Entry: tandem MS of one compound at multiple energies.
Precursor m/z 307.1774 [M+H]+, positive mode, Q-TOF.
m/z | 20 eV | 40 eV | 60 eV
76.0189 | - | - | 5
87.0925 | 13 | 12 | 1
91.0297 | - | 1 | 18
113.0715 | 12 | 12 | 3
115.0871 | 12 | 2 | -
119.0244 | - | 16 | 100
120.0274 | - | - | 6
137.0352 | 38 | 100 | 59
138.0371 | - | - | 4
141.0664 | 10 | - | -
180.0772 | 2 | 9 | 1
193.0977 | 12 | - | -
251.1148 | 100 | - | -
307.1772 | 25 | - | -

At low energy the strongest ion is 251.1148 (C11H15N4O3+), but at high energy 119.0244 (C6H3N2O+) outgrows it.
1. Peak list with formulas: 251.1148 C11H15N4O3+; 193.0977 C10H13N2O2+; 137.0352 C6H5N2O2+; 119.0244 C6H3N2O+; 115.0871 C5H11N2O+; 113.0715 C5H9N2O+; 91.0297 C5H3N2+; 87.0925 C4H11N2+
2. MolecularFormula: C15H22N4O3
3. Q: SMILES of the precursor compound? N1CCN(C(=O)Nc2ccc(OCC(C)C)nc2)C(C)C1=O
